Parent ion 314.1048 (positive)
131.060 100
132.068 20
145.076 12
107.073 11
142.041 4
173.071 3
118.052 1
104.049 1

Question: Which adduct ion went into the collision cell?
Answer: [M+H]+
Question: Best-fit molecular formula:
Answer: C17H16ClN3O
Question: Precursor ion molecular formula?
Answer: C17H17ClN3O+
Question: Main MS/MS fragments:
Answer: 145.076 C9H9N2+; 132.068 C8H8N2+; 131.060 C8H7N2+
Question: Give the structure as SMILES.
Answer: Cc1ccc(NC(=O)CCc2ccc3nc[nH]c3c2)cc1Cl
Question: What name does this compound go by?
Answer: 3-(1H-1,3-BENZODIAZOL-5-YL)-N-(3-CHLORO-4-METHYLPHENYL)PROPANAMIDE
Question: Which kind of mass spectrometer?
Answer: Orbitrap ID-X
Question: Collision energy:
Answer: 60% (normalized)
